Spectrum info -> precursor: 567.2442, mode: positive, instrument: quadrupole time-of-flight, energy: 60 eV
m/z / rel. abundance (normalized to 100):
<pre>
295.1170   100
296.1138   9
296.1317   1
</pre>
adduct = [2M+Na]+
neutral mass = 272.1273
formula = C14H16N4O2
fragments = 295.1170 C14H16N4NaO2+
